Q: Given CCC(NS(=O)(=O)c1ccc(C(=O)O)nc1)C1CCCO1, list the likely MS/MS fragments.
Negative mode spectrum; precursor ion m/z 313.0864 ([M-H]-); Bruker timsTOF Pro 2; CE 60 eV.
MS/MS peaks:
30-100%: m/z 78.0357 [C5H4N-] 141.9967 [C5H4NO2S-]
5-30%: m/z 93.0462
0-5%: m/z 63.9631 [O2S-] 64.9703 [HO2S-] 94.0295 [C5H4NO-] 157.0067 [C5H5N2O2S-]
Collision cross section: 167.4
